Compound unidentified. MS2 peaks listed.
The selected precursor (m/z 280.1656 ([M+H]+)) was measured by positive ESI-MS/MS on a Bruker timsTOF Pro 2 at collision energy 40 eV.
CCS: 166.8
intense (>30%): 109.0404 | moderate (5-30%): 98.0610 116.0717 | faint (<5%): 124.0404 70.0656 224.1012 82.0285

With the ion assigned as [M+H]+, the free molecule has mass 280.1656 - 1.0073 = 279.1583.
Note: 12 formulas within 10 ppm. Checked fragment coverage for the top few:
C14H21N3O3 +0.1 ppm, 100%
C11H22FN3O4 -4.0 ppm, 98%
C12H26NO4P -5.8 ppm, 96%
C13H26ClNO3 -6.4 ppm, 88%
C10H17N9O +9.7 ppm, 91%
Equal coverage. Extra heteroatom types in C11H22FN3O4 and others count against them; C14H21N3O3 stands (+0.1 ppm, RDBE 6).
Given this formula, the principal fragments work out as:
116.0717 C5H10NO2+, loss of C9H12N2O
109.0404 C5H5N2O+, loss of C9H17NO2
98.0610 C5H8NO+, loss of C9H14N2O2
Substructures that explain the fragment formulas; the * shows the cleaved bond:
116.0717 *N1CCC(C(=O)O)C1
109.0404 *C(=O)c1cnn(*)c1C
Annotation: C1C(C(=O)O)CCN1C(=O)c1cnn(C(C)(C)C)c1C, C14H21N3O3
Stereochemistry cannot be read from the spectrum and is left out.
